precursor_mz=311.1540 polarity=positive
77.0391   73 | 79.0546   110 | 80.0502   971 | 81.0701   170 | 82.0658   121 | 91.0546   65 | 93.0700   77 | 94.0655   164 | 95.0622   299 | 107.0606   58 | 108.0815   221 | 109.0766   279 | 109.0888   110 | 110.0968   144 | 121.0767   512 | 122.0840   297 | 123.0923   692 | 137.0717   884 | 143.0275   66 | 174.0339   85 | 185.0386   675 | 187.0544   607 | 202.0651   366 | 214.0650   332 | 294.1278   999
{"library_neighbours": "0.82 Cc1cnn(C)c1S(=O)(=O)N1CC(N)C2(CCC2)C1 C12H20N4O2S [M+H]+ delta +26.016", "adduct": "[M+H]+", "candidate_formulas": "C14H22N4O2S (+1.2 ppm), C12H27N2O3PS (-4.1 ppm), C11H20F2N4O4 (+4.7 ppm), C12H21F3N4S (+9.1 ppm), C11H26N4O2S2 (-9.7 ppm); 30 CHNOPSFCl formulas within 10 ppm", "formula": "C14H22N4O2S", "precursor_ion": "C14H23N4O2S+", "fragments": "294.1278 C14H20N3O2S+, 214.0650 C8H12N3O2S+, 202.0651 C7H12N3O2S+, 187.0544 C7H11N2O2S+, 185.0386 C7H9N2O2S+, 123.0923 C7H11N2+, 121.0767 C7H9N2+, 80.0502 C5H6N+", "neutral_losses": "H3N (ammonia) to 294.1278", "smiles": "Cn1nc(C2CC2)cc1S(=O)(=O)N1CC2CCCC2(N)C1", "instrument": "Bruker timsTOF Pro 2", "collision_energy": "40 eV", "ccs": "177.5"}
